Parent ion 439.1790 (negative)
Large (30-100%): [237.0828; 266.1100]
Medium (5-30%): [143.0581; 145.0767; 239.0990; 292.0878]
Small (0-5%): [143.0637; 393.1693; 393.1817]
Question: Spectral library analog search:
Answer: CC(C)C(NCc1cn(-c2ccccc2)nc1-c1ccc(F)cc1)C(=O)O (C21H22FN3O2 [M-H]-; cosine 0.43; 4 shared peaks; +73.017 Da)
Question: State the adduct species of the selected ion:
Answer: [M+HCOO]-
Question: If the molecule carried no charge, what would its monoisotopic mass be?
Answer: 394.1805
Question: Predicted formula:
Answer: C22H23FN4O2
Question: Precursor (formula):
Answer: C23H24FN4O4-
Question: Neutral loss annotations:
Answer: CH2O2 (formic acid from the adduct) to 393.1693
Question: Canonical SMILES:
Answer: O=C(NCc1cn(-c2ccccc2)nc1-c1ccc(F)cc1)NC1CCCOC1
Question: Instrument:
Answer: Bruker timsTOF Pro 2
Question: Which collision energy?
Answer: 40 eV
Question: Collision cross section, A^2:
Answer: 213.5
